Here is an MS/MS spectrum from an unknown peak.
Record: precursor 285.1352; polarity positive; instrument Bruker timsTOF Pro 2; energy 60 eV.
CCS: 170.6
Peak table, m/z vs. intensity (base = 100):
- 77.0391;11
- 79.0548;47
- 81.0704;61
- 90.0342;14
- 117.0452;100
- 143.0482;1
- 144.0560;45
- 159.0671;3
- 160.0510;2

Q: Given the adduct [M+H]+, what is the neutral mass? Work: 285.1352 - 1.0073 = 284.1279 Da.
Candidates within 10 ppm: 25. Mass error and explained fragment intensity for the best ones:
C8H16N10S -0.3 ppm, 100%
C15H16N4O2 +2.1 ppm, 100%
C13H21N2O3P -3.7 ppm, 100%
C10H17ClN8 +5.1 ppm, 83%
C8H13FN10O +7.5 ppm, 100%
Both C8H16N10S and C15H16N4O2 rationalize the MS/MS pattern to the same extent, and the correct formula is C15H16N4O2 (+2.1 ppm, RDBE 10).
What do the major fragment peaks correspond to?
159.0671 C8H7N4+, loss of C7H10O2
117.0452 C7H5N2+, loss of C8H12N2O2
81.0704 C6H9+, loss of C9H8N4O2
79.0548 C6H7+, loss of C9H10N4O2
Structural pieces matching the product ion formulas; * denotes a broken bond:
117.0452 *c1nccc2[nH]ccc12
All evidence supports C15H16N4O2 with the connectivity CC1(C)CCC(c2nc(-c3nccc4[nH]ccc34)no2)O1.
